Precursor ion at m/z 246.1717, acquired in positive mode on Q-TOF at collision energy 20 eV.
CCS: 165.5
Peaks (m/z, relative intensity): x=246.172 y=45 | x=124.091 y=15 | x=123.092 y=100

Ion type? [M+H]+
Precursor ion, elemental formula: C13H20N5+
Q: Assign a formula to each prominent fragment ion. 123.092 C7H11N2+
Which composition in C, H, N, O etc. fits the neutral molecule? C13H19N5
Structural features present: pyrazole
Which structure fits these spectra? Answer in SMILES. CCc1nn(C)cc1CNc1nc(C)cnc1C
